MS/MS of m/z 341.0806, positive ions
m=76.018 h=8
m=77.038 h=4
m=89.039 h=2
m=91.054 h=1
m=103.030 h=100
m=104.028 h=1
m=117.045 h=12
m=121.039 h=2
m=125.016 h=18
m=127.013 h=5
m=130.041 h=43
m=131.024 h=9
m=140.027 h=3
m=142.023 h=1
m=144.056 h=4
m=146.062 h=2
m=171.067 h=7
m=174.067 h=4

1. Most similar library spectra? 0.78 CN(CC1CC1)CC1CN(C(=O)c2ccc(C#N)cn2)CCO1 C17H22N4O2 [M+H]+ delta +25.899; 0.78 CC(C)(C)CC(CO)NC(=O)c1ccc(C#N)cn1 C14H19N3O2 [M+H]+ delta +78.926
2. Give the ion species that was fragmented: [M+H]+
3. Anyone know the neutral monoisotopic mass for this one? 340.0727
4. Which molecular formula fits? C17H13ClN4O2
5. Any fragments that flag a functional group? 125.016 = chlorobenzyl; 77.038 = phenyl
6. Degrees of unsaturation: 13
7. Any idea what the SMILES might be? N#Cc1ccc(C(=O)N2CCNC(=O)C2c2ccccc2Cl)nc1
8. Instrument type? Bruker timsTOF Pro 2
9. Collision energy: 60 eV
10. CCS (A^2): 177.8
